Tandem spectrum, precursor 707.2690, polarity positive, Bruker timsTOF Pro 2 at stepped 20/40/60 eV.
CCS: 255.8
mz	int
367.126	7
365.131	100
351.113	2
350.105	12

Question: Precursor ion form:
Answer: [2M+Na]+
Question: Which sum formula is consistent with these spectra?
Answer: C19H22N2O2S
